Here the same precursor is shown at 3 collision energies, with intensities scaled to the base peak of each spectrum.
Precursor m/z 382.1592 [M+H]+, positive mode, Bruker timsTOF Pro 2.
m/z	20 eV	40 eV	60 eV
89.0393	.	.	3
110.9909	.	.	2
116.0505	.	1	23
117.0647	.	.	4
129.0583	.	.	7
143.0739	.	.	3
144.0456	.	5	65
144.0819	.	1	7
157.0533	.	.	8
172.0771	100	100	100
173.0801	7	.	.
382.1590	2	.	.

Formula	C21H23N3O2S
Smiles	CCn1cc(C(=O)N2CCC(NC(=O)c3ccsc3)CC2)c2ccccc21
